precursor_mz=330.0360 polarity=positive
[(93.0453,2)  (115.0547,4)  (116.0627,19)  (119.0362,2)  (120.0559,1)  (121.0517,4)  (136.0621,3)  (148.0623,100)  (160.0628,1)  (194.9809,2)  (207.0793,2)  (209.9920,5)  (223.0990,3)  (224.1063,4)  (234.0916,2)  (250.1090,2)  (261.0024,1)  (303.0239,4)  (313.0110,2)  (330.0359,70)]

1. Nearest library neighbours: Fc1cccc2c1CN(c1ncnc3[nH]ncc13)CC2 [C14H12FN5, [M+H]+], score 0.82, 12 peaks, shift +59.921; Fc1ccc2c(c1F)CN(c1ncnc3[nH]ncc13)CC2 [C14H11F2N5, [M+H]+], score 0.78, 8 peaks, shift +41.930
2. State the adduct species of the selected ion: [M+H]+
3. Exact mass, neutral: 329.0276
4. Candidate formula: C14H12BrN5
5. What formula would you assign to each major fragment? 209.9920 C9H9BrN+; 148.0623 C6H6N5+; 136.0621 C5H6N5+; 121.0517 C5H5N4+; 116.0627 C9H8+; 115.0547 C9H7+
6. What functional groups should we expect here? benzene ring, pyrazole, pyrimidine, aryl bromide
7. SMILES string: C1Cc2cccc(Br)c2CN1c1ncnc2[nH]ncc12
8. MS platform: Bruker timsTOF Pro 2
9. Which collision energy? 40 eV
10. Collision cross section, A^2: 165.5
